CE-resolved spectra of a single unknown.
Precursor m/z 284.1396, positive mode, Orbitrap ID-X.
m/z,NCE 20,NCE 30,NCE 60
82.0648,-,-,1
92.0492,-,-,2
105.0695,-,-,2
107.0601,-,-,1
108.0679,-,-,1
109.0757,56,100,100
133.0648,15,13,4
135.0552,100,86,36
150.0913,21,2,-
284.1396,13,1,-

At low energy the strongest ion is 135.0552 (C7H7N2O+), but at high energy 109.0757 (C6H9N2+) outgrows it.
Adduct	[M+H]+
Fragments	150.0913 C9H12NO+; 135.0552 C7H7N2O+; 133.0648 C9H9O+; 109.0757 C6H9N2+
Formula	C16H17N3O2
Smiles	Cc1cnccc1NC(=O)NC1c2ccccc2CC1O
